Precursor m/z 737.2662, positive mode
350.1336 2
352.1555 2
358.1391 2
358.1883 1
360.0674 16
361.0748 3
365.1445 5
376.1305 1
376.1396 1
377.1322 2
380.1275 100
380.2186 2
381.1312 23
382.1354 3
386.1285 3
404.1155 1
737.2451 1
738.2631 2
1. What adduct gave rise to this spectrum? [2M+Na]+
2. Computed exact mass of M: 357.1376
3. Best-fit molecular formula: C20H20FNO4
4. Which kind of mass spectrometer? Bruker timsTOF Pro 2
5. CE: 20 eV
6. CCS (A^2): 257.8
